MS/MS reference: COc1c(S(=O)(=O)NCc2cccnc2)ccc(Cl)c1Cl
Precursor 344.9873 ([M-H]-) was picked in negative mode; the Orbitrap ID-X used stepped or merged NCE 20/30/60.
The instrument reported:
m/z=344.987 i=100
m/z=64.970 i=97
m/z=63.962 i=25
m/z=151.990 i=16
m/z=160.956 i=13
m/z=159.948 i=11
m/z=175.943 i=10
